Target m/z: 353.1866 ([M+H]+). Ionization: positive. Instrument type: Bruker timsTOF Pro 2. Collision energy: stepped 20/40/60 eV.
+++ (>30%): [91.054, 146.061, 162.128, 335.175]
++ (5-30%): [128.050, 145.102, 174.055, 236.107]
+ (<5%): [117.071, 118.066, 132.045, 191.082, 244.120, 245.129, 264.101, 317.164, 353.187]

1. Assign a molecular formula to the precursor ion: C21H25N2O3+
2. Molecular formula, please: C21H24N2O3
3. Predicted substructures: amide, lactam, alcohol, benzene ring
4. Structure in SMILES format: CC(C)(O)CN(Cc1ccccc1)C(=O)CC1C(=O)Nc2ccccc21
